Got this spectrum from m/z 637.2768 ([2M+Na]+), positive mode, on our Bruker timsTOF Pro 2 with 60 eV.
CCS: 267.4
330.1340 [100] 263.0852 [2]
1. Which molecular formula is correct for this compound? C17H17N5O
